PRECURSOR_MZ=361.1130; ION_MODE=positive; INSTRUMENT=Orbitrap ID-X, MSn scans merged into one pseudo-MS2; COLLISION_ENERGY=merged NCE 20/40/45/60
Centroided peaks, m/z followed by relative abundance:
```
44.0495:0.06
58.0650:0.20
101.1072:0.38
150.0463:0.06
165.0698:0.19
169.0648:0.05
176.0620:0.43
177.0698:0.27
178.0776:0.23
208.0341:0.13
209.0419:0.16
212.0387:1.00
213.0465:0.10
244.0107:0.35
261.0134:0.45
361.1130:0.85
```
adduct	[M+H]+
neutral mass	360.1063
formula	C19H21ClN2OS
groups	tertiary amine; benzene ring; piperazine; aryl chloride
smiles	CN1CCN(C2Cc3ccccc3[S+]([O-])c3ccc(Cl)cc32)CC1
